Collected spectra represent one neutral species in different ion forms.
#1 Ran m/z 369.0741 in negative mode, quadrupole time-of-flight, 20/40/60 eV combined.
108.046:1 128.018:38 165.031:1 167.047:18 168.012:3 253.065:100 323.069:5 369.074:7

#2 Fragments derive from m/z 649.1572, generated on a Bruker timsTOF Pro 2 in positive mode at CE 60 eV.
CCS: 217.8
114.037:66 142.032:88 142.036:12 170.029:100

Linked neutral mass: 324.0759 from 369.0741 as [M+HCOO]-; 324.0750 from 649.1572 as [2M+H]+
- What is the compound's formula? C12H15F3N2O3S
- Which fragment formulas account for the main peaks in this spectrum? from the [M+HCOO]- precursor, 323.069 C12H14F3N2O3S-; 253.065 C11H13N2O3S-; 168.012 C7H6NO2S-; 128.018 C5H6NOS-
- What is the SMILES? Cc1sc(=O)n(CC(=O)N2CCC(O)(C(F)(F)F)C2)c1C
